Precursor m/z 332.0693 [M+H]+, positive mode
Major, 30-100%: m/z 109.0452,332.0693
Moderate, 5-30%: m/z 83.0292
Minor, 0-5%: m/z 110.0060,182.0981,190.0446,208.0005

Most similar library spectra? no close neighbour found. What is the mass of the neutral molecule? 331.0613. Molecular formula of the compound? C16H14FN3S2. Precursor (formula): C16H15FN3S2+. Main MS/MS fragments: 109.0452 C7H6F+. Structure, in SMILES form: Fc1ccc(CSc2nnc(-c3cccs3)n2C2CC2)cc1. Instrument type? Bruker timsTOF Pro 2. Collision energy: stepped 20/40/60 eV. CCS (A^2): 174.2.
